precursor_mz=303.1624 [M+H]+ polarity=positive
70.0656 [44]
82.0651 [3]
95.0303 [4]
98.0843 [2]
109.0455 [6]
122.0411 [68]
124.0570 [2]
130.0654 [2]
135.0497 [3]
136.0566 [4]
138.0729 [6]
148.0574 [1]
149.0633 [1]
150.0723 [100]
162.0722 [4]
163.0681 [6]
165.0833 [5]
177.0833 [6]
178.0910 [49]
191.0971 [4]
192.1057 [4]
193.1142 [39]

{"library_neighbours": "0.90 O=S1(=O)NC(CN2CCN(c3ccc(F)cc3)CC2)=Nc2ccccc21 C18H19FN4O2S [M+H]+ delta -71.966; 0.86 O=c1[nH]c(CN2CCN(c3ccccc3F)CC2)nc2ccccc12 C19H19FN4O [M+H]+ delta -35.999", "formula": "C16H19FN4O", "fragments": "178.0910 C10H11FN2+; 150.0723 C9H9FN+; 122.0411 C7H5FN+", "diagnostic_ions": "109.0455 = fluorobenzyl", "groups": "tertiary amine, aniline nitrogen, benzene ring, piperazine, aryl fluoride", "smiles": "Fc1ccccc1N1CCN(Cc2noc(C3CC3)n2)CC1", "instrument": "Bruker timsTOF Pro 2", "collision_energy": "40 eV", "ccs": "174.5"}
